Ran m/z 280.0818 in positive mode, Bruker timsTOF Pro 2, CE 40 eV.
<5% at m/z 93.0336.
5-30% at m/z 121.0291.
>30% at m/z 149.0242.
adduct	[M+H]+
candidate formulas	C13H13NO6 (+0.8 ppm), C7H15F2NO8 (-7.3 ppm), C10H18Cl2F3N (-8.3 ppm), C11H12F3NO4 (+9.6 ppm); 28 CHNOPSFCl formulas within 10 ppm
formula	C13H13NO6
fragments	149.0242 C8H5O3+, 121.0291 C7H5O2+
groups	carboxylic acid; amide; benzene ring; morpholine
smiles	O=C(O)C1CN(C(=O)c2cccc3c2OCO3)CCO1
